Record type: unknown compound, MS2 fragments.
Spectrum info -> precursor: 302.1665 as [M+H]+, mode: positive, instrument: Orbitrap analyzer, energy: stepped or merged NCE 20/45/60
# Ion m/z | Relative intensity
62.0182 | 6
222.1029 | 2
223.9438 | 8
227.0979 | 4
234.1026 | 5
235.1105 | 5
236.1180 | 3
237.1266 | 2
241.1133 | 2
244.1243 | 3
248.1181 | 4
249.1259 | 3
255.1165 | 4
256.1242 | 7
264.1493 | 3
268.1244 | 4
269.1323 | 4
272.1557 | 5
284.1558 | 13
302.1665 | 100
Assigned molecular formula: C17H20FN3O
Structural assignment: Cc1ccc(C)c(Nc2ncnc(C3CCOCC3)c2F)c1
